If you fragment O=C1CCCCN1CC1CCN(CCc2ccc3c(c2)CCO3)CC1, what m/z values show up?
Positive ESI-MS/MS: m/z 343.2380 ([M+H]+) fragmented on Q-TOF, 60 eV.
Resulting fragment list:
91.054		60 (C7H7+)
107.049		29 (C7H7O+)
117.070		14 (C9H9+)
119.086		32 (C9H11+)
127.054		13 (C10H7+)
128.062		24 (C10H8+)
132.057		21 (C9H8O+)
147.081		100 (C10H11O+)
